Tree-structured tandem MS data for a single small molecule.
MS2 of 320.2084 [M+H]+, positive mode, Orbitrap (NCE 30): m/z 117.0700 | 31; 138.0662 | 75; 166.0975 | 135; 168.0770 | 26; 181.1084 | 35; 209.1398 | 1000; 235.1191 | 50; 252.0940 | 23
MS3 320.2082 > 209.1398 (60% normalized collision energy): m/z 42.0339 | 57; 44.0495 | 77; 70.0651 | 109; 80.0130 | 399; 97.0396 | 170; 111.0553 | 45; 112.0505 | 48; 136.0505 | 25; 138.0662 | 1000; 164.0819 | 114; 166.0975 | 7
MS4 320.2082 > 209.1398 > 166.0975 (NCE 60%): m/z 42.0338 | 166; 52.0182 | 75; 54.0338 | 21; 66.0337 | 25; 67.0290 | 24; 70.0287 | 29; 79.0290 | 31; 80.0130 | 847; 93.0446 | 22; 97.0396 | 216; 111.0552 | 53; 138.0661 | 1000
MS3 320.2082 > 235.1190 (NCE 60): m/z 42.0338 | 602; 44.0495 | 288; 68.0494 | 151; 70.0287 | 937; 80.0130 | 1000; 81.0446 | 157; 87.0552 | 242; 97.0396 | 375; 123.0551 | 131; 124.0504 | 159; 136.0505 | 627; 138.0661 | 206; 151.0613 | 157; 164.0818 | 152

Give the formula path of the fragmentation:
C16H26N5O2+ -(C6H9NO)-> C10H17N4O+ -(C2H5N)-> C8H12N3O+
C16H26N5O2+ -(C5H11N)-> C11H15N4O2+
FORMULA: C16H25N5O2
SMILES: C1CCCC1NC(=O)N1CCN(c2ccc(OCC)nn2)CC1
